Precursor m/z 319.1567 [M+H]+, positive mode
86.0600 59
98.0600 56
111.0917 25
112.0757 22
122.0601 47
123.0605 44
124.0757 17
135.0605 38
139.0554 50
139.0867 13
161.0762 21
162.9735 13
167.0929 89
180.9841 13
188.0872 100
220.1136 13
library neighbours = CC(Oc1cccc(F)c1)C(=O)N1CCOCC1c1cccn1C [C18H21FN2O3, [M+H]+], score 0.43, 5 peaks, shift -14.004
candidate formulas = C16H19FN4O2 (+0.7 ppm), C16H27FOS2 (+2.2 ppm), C13H23ClF4N2 (+2.6 ppm); 18 CHNOPSFCl formulas within 5 ppm
formula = C16H19FN4O2
smiles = Cc1cc(F)ccc1C(O)Cn1cc(CN2CCCC2=O)nn1
instrument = Orbitrap ID-X
collision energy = 30% (normalized)
